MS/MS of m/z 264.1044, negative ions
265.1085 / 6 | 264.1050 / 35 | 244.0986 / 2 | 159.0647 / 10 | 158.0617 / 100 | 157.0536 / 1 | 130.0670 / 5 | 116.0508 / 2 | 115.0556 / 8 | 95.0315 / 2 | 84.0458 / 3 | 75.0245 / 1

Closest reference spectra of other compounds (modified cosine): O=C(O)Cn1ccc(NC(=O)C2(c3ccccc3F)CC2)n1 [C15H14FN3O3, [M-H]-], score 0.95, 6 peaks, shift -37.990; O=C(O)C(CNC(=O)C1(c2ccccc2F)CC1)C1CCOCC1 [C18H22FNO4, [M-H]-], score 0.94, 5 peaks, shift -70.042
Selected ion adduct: [M-H]-
Candidate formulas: C14H16FNO3 (+1.0 ppm), C11H17F2NO4 (-3.3 ppm), C8H17FN5O2P (+4.9 ppm), C9H19N3O4S (+7.7 ppm), C12H13F2N5 (-8.4 ppm); 16 CHNOPSFCl formulas within 10 ppm
Best-fit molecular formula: C14H16FNO3
Top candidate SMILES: O=C(O)CCCNC(=O)C1(c2ccccc2F)CC1
Instrument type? Bruker timsTOF Pro 2
Which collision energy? 20/40/60 eV combined
Collision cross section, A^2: 162.3
